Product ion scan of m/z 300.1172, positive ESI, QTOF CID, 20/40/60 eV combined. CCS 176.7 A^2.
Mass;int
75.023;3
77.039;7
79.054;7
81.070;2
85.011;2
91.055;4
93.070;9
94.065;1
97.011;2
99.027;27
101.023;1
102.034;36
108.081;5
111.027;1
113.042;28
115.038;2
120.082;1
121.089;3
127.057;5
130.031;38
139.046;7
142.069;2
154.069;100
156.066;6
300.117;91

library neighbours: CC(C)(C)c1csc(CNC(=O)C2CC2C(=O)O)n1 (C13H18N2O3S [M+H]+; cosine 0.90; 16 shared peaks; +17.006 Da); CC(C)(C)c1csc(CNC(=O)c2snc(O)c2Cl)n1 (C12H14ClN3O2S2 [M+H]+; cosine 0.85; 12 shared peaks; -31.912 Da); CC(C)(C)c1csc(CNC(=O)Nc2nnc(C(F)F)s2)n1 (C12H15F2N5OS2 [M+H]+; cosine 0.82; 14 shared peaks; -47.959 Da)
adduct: [M+H]+
formula: C16H17N3OS
precursor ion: C16H18N3OS+
fragments: 154.069 C8H12NS+; 139.046 C7H9NS+; 102.034 C7H4N+; 79.054 C6H7+; 77.039 C6H5+
rdbe: 10
smiles: s1cc(C(C)(C)C)nc1CNC(=O)c1ccc(C#N)cc1
